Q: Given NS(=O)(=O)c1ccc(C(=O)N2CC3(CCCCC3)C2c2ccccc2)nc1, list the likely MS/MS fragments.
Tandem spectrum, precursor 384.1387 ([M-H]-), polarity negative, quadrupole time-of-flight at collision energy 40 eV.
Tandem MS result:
92.038: 0.03
120.033: 0.03
148.052: 0.86
157.007: 0.03
224.083: 1.00
288.045: 0.65
320.177: 0.70
384.141: 0.70
